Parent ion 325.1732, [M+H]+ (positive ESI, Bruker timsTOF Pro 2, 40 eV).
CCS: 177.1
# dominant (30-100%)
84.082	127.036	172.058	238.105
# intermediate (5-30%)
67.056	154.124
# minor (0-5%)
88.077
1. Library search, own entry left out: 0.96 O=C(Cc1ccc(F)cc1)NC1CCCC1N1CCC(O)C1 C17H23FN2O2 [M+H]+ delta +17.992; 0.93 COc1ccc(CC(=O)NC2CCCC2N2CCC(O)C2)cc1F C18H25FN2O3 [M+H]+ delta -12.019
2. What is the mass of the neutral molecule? 324.1649
3. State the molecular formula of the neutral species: C17H22F2N2O2
4. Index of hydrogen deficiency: 7
5. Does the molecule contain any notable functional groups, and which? amide; alcohol; tertiary amine; benzene ring; pyrrolidine; aryl fluoride
6. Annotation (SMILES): O=C(Cc1ccc(F)c(F)c1)NC1CCCC1N1CCC(O)C1
